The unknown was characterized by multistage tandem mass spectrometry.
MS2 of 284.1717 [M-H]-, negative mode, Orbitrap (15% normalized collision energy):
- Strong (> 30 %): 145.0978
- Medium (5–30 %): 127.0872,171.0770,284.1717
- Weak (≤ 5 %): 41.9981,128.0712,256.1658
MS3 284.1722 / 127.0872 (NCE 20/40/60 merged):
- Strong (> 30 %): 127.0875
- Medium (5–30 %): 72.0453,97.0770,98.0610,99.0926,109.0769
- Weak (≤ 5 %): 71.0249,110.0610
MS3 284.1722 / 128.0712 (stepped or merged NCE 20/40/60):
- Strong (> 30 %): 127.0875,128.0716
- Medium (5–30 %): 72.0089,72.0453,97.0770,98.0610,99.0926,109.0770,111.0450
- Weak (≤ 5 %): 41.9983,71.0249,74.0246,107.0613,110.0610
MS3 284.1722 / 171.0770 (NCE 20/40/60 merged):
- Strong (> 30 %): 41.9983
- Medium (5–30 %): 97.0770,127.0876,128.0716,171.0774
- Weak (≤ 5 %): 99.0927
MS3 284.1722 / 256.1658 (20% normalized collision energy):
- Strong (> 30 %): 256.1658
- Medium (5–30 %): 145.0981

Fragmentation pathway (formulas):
C12H22N5O3-, minus C6H11N3O2 gives C6H11N2O-
C12H22N5O3-, minus C6H12N4O gives C6H10NO2-
C12H22N5O3-, minus C5H11N3 gives C7H11N2O3-
C12H22N5O3-, minus N2 gives C12H22N3O3-
Molecular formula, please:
C12H23N5O3
Enter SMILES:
N(CCCCC(N)C(=O)O)C(=O)NCCCC1(C)N=N1
What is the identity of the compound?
DiZPK
